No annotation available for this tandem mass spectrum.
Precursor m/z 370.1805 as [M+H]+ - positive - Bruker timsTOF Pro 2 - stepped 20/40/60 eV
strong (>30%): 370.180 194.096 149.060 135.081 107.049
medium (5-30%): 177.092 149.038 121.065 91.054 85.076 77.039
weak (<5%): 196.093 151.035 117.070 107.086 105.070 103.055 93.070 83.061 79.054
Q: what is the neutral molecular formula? C17H27N3O4S. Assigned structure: CCOc1ccccc1CCC(=O)N1CCN(S(=O)(=O)N(C)C)CC1.
